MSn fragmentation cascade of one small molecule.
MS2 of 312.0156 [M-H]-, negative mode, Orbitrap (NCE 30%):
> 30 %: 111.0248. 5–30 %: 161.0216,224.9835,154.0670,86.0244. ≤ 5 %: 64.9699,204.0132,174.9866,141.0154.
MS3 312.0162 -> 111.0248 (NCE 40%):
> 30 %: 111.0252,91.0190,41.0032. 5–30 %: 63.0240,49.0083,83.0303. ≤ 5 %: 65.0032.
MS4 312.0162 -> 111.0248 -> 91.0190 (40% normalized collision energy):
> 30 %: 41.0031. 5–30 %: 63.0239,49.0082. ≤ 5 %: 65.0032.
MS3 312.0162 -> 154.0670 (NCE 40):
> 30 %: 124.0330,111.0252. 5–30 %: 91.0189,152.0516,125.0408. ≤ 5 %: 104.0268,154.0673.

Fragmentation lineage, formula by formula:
C10H9F3NO5S- -(C4H5F2NO4S)-> C6H4FO- -(FH)-> C6H3O-
Q: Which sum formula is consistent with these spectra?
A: C10H10F3NO5S
Q: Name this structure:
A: 2-[N-methyl-2-(difluoromethoxy)-5-fluorobenzenesulfonamido]acetic acid
Q: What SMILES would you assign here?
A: CN(CC(=O)O)S(=O)(=O)c1cc(F)ccc1OC(F)F
